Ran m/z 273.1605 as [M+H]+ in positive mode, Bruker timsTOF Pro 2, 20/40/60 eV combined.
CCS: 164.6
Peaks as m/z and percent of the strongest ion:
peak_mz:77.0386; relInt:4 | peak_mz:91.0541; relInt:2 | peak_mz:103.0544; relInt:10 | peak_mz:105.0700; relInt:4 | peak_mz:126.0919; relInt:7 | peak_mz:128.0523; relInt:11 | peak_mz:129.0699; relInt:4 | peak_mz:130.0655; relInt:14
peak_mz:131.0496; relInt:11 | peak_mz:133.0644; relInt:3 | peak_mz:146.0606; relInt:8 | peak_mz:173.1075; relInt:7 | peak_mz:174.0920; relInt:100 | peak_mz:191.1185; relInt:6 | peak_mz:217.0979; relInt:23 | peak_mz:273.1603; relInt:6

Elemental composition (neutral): C16H20N2O2. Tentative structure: O=C(CC1CC1)NCCN1CCc2ccccc2C1=O.
